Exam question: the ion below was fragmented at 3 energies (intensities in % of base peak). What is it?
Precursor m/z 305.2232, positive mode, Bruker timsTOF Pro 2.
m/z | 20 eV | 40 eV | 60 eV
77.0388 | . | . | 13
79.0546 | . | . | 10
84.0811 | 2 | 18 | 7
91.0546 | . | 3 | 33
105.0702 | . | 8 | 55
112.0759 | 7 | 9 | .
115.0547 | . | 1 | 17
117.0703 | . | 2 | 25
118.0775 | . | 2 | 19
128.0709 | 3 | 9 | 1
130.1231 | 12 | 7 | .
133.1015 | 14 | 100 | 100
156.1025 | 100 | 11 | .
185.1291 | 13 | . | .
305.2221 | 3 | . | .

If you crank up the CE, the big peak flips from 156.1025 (C8H14NO2+) to 133.1015 (C10H13+).
Name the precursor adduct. [M+H]+. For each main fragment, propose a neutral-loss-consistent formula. 185.1291 C9H17N2O2+; 156.1025 C8H14NO2+; 133.1015 C10H13+; 130.1231 C7H16NO+; 118.0775 C9H10+; 117.0703 C9H9+; 115.0547 C9H7+; 105.0702 C8H9+. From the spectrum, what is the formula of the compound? C18H28N2O2. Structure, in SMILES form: CCOCC1CCN(C(=O)NCc2c(C)cc(C)cc2C)C1. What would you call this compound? 3-(ethoxymethyl)-N-[(2,4,6-trimethylphenyl)methyl]pyrrolidine-1-carboxamide.
